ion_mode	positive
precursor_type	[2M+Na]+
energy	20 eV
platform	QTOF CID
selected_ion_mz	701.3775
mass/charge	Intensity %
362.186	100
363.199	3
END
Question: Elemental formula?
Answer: C20H25N3O2
Question: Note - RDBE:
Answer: 10
